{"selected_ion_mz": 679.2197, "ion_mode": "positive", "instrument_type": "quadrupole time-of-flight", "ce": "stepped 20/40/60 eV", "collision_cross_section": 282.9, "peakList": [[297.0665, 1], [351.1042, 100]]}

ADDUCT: [2M+Na]+
FORMULA: C14H15F3N4O2
